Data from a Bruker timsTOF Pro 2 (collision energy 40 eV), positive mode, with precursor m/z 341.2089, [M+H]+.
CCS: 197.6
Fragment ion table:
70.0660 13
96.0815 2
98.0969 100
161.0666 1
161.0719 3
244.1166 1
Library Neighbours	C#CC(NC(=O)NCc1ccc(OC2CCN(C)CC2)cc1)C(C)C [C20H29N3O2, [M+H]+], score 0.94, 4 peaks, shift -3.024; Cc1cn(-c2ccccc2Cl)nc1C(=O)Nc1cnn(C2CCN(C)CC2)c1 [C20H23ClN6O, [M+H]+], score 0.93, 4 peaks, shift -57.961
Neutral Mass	340.2012
Formula	C18H24N6O
Fragments	98.0969 C6H12N+; 70.0660 C4H8N+
Groups	amide, tertiary amine, pyridine, piperidine, pyrazole
Smiles	CN1CCC(n2cc(NC(=O)c3ccc(NC4CC4)nc3)cn2)CC1
